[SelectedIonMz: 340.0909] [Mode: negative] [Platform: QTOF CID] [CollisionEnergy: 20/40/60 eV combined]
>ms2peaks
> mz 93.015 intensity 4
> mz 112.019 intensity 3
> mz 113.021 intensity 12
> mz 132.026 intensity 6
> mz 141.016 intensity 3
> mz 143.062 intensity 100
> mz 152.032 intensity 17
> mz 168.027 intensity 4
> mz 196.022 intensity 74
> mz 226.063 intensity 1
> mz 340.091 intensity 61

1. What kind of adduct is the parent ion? [M-H]-
2. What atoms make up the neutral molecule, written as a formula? C18H13F2N3O2
3. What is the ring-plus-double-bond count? 13
4. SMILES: O=C(CNC(=O)c1ccc(F)c(F)c1)Nc1ccc2ncccc2c1
